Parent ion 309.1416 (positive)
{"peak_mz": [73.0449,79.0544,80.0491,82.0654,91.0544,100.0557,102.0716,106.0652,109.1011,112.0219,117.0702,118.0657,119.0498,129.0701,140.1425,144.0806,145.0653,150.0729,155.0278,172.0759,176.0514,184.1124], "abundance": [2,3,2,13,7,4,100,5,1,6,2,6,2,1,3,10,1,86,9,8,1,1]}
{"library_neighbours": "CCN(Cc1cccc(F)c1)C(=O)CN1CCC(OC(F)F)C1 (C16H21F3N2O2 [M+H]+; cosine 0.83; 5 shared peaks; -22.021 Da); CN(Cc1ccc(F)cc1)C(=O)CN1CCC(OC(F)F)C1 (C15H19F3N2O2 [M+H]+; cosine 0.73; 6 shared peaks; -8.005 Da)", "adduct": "[M+H]+", "candidate_formulas": "C16H18F2N2O2 (+2.2 ppm), C11H19ClF2N6 (+5.0 ppm), C15H20N2O5 (-9.4 ppm); 32 CHNOPSFCl formulas within 10 ppm", "formula": "C16H18F2N2O2", "groups": "tertiary amine, benzene ring, pyrrolidine", "smiles": "Cc1ccc(-c2cc(CN3CCC(OC(F)F)C3)on2)cc1", "instrument": "Bruker timsTOF Pro 2", "collision_energy": "40 eV", "ccs": "177.9"}
